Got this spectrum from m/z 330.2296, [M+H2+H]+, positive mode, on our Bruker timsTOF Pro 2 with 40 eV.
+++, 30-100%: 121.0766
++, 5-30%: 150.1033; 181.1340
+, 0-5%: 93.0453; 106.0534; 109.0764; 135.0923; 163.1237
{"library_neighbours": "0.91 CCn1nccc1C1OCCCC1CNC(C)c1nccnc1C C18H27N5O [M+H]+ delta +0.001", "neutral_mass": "327.2059", "formula": "C18H25N5O", "precursor_ion": "C18H28N5O+", "fragments": "150.1033 C8H12N3+, 121.0766 C7H9N2+, 93.0453 C5H5N2+", "name": "3-[3-(2-methyl-1H-imidazol-1-yl)propyl]-1-(1-phenylpyrrolidin-3-yl)urea", "smiles": "Cc1nccn1CCCNC(=O)NC1CCN(c2ccccc2)C1"}
